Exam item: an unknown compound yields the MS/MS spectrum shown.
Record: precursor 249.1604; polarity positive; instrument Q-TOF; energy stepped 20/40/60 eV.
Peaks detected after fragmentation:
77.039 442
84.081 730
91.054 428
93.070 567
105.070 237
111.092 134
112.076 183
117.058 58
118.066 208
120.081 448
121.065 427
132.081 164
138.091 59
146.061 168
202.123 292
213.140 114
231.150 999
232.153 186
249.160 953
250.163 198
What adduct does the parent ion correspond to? [M+H]+
Which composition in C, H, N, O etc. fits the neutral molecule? C14H20N2O2
Annotated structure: O=C(NCc1ccccc1CO)C1CCCNC1
